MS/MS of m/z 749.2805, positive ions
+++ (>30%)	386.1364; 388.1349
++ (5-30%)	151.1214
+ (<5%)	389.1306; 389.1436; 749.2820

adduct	[2M+Na]+
formula	C17H22ClN5O2
precursor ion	C34H44Cl2N10NaO4+
rdbe	9
groups	tertiary amine, urea, benzene ring, aryl chloride
smiles	CCN1CCCN(C(=O)NCc2nc(-c3cccc(Cl)c3)no2)CC1
instrument	Bruker timsTOF Pro 2
collision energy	20/40/60 eV combined
ccs	259.1
